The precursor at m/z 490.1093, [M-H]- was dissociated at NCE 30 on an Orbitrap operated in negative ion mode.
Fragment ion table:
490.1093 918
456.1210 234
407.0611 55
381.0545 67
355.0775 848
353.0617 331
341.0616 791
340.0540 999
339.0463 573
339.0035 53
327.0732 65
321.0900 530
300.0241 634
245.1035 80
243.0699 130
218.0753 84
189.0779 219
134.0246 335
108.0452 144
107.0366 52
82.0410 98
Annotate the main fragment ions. 355.0775 C18H16ClN4S-, 353.0617 C18H14ClN4S-, 134.0246 C7H4NO2-, 108.0452 C6H6NO-, 82.0410 C3H4N3-
Loss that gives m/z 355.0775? C7H5NO2
Molecular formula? C25H22ClN5O2S
Name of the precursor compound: birabresib
Output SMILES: Cc1sc2c(c1C)C(c1ccc(Cl)cc1)=NC(CC(=O)Nc1ccc(O)cc1)c1nnc(C)n1-2
